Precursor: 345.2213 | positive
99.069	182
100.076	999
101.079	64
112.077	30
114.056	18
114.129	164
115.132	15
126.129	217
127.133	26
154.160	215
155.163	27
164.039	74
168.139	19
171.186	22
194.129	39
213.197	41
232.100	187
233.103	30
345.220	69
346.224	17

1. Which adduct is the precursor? [M+H]+
2. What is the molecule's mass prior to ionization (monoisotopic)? 344.2134
3. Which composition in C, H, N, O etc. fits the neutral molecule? C17H32N2O3S
4. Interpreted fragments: 232.100 C10H18NO3S+, 213.197 C12H25N2O+, 164.039 C5H10NO3S+, 154.160 C10H20N+, 126.129 C8H16N+, 114.129 C7H16N+, 100.076 C5H10NO+, 99.069 C5H9NO+
5. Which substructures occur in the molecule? amide; sulfone; tertiary amine; piperidine
6. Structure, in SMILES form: CC1CC(C)CN(CC(C)NC(=O)CS(=O)(=O)C2CCCC2)C1
7. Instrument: Bruker timsTOF Pro 2
8. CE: 40 eV
9. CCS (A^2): 180.3
